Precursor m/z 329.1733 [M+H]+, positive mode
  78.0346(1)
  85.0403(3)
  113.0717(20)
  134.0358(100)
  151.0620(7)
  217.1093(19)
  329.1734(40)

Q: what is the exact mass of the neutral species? 328.1648. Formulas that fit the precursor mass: C13H29FN2O2S2 (+1.8 ppm), C16H20N6O2 (+3.8 ppm), C11H26FN4O4P (-4.7 ppm); 41 CHNOPSFCl formulas within 10 ppm. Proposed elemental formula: C16H20N6O2. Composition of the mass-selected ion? C16H21N6O2+. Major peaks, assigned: 217.1093 C11H13N4O+, 134.0358 C6H4N3O+, 113.0717 C5H9N2O+. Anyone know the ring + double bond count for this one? 10. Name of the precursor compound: 5-cyano-N-[(1S,2R)-2-[(1-ethyl-1H-pyrazol-4-yl)oxy]cyclopentyl]-1-methyl-1H-pyrazole-4-carboxamide. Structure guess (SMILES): CCn1cc(OC2CCCC2NC(=O)c2cnn(C)c2C#N)cn1. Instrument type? Bruker timsTOF Pro 2. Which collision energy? stepped 20/40/60 eV.
